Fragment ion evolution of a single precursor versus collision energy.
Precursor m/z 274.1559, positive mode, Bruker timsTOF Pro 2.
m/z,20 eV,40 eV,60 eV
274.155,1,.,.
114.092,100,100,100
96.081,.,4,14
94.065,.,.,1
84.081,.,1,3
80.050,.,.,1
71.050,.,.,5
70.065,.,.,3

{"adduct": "[M+H]+", "formula": "C15H19N3O2", "smiles": "Cc1ccc(-c2noc(CN3CCC(O)CC3)n2)cc1"}
